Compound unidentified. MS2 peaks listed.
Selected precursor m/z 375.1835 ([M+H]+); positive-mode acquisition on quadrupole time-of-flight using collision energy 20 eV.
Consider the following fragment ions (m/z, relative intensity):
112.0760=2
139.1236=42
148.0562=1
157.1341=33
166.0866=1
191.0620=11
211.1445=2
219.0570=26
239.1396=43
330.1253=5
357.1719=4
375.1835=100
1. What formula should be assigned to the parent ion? C19H24FN4O3+
2. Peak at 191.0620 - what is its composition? C10H8FN2O+
3. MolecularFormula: C19H23FN4O3
4. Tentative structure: CCNC(=O)C1CCCN(C(=O)CCc2nc(-c3ccc(F)cc3)no2)C1
5. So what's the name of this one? N-ethyl-1-{3-[3-(4-fluorophenyl)-1,2,4-oxadiazol-5-yl]propanoyl}piperidine-3-carboxamide
